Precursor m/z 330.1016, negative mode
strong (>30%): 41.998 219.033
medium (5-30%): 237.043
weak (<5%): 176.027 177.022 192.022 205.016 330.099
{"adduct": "[M-H]-", "candidate_formulas": "C17H18ClN3O2 (+0.4 ppm), C12H15F2N5O4 (-1.0 ppm), C10H18ClN9S (-1.7 ppm), C13H19FN3O4P (-2.6 ppm), C9H16F3N5O5 (-4.5 ppm); 25 CHNOPSFCl formulas within 5 ppm", "formula": "C17H18ClN3O2", "smiles": "O=C(Cn1cnc(-c2ccc(Cl)cc2)cc1=O)NC1CCCC1", "instrument": "Orbitrap ID-X, MSn scans merged into one pseudo-MS2", "collision_energy": "NCE 20/30/40/60 merged"}
